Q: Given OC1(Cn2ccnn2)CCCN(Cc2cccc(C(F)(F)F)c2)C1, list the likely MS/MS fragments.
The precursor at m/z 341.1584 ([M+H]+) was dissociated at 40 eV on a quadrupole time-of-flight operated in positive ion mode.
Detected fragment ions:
| ProductMz | Abundance |
| ----- | ----- |
| 159.0419 | 100 |
| 254.1155 | 11 |
| 256.1308 | 6 |
| 240.0997 | 4 |
| 109.0451 | 3 |
| 96.0809 | 2 |
